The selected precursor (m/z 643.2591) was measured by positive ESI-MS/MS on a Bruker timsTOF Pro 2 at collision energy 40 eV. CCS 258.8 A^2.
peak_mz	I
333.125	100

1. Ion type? [2M+Na]+
2. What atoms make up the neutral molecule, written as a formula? C15H22N2O3S
